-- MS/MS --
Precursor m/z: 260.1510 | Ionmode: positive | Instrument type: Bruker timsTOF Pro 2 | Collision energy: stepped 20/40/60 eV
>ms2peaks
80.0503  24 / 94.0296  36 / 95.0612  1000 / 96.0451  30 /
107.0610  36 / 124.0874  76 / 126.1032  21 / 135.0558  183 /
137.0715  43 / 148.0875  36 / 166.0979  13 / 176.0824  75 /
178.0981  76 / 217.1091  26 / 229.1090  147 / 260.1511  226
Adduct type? [M+H]+
So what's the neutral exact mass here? 259.1433
Identify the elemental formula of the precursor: C13H18N5O+
Major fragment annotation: 229.1090 C12H13N4O+, 135.0558 C7H7N2O+, 95.0612 C5H7N2+
Assignment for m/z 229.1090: C12H13N4O+
Detected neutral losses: CH5N (methylamine) to 229.1090
Predicted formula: C13H17N5O
Count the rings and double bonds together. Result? 8
Which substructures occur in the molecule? amide; pyrazole; pyrimidine
Suggested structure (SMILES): Cc1ncc(C(=O)N(C)Cc2cnn(C)c2)c(C)n1
